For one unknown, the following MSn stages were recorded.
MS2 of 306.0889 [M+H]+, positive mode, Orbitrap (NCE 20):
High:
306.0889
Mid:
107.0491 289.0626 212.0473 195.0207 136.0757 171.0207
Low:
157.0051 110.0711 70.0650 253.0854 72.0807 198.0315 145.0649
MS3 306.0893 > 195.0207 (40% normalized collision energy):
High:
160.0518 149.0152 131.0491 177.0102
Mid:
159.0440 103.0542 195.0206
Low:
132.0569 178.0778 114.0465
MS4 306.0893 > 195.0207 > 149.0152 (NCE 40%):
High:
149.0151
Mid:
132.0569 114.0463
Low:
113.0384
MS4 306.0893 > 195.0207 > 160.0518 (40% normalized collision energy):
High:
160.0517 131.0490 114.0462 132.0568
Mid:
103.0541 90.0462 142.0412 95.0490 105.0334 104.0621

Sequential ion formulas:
C16H17ClNO3+ -(C6H9NO)-> C10H8ClO2+ -(CH2O2)-> C9H6Cl+
C16H17ClNO3+ -(C6H9NO)-> C10H8ClO2+ -(Cl)-> C10H8O2+
Q: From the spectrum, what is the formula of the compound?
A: C16H16ClNO3
Q: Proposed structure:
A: c1(C2CNCCc3c2cc(O)c(O)c3Cl)ccc(O)cc1
Q: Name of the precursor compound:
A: fenoldopam
